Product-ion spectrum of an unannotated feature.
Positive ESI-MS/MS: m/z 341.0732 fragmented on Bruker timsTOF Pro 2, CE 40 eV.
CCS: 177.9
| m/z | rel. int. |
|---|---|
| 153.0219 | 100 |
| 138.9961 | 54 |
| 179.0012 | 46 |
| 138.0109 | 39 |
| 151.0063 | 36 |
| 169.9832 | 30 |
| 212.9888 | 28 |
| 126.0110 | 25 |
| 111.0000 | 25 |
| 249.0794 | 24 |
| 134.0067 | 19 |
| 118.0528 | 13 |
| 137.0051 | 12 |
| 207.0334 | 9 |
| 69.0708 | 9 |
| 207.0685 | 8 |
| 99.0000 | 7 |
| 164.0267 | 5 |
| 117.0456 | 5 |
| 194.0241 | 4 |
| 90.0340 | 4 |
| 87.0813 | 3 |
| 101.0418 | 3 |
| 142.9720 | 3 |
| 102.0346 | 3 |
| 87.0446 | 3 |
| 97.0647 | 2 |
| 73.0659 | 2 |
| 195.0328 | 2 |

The [M+H]+ assignment implies a neutral mass of 341.0732 - 1.0073 = 340.0659 Da.
A 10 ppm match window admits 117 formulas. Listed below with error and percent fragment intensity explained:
C11H10F2N8OS -2.1 ppm, 100%
C12H11F2N6O2P +3.0 ppm, 100%
C15H17ClN2O3S +3.2 ppm, 99%
Fragment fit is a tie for C15H17ClN2O3S and C11H10F2N8OS. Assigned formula C15H17ClN2O3S (+3.2 ppm, RDBE 8).
So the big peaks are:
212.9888 C8H6ClN2OS+, loss of C7H12O2
179.0012 C8H4ClN2O+, loss of C7H14O2S
153.0219 C7H6ClN2+, loss of C8H12O3S
151.0063 C7H4ClN2+, loss of C8H14O3S
138.9961 C5H3N2OS+, loss of C10H15ClO2
Annotation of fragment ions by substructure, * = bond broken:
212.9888 *Sc1nnc(-c2ccccc2Cl)o1
179.0012 *c1nnc(-c2ccccc2Cl)o1
Taken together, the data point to CCCCC(Sc1nnc(-c2ccccc2Cl)o1)C(=O)OC (C15H17ClN2O3S).
